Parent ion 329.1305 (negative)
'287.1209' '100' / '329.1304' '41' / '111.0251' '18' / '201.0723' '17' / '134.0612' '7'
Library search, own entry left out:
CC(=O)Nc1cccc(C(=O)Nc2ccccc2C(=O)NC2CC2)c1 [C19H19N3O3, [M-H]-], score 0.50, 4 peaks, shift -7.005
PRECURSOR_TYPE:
[M-H]-
Formula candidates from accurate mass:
C18H19FN2O3 (-0.6 ppm), C15H20F2N2O4 (-4.1 ppm), C11H24FN2O6P (+6.6 ppm), C14H23FN4S2 (+9.0 ppm); 58 CHNOPSFCl formulas within 10 ppm
Which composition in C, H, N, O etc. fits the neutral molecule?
C18H19FN2O3
Interpreted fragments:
287.1209 C16H16FN2O2-; 201.0723 C13H10FO-; 134.0612 C8H8NO-; 111.0251 C6H4FO-
double_bond_equivalents:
10
Q: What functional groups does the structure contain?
amide, benzene ring, aryl fluoride
SMILES:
CC(=O)NCC(=O)NCc1ccc(Oc2ccc(F)cc2)c(C)c1
Instrument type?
Bruker timsTOF Pro 2
Collision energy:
stepped 20/40/60 eV
Collision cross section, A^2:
189.9
